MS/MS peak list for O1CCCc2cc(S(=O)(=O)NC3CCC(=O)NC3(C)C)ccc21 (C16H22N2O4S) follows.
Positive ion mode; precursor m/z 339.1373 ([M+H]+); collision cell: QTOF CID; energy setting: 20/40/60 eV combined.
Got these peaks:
#	m/z	Relative intensity
1	339.138	42
2	322.112	13
3	197.027	100
4	161.072	9
5	149.060	23
6	133.065	47
7	126.092	33
8	105.071	33
9	103.055	10
10	79.055	9
11	77.040	10
Ion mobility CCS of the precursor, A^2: 181.4
